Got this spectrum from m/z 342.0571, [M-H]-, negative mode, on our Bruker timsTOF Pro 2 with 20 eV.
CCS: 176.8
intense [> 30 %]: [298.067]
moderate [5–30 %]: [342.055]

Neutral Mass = 343.0645
Candidate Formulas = C15H18ClNO4S (-0.4 ppm), C12H12F2N5O3P (-0.6 ppm), C13H14F5NO2S (-6.3 ppm), C9H16ClFN5O4P (+9.1 ppm); 100 CHNOPSFCl formulas within 10 ppm
Formula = C15H18ClNO4S
Rdbe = 7
Smiles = O=C(O)c1ccc(S(=O)(=O)N2CC3CCCCC3C2)cc1Cl
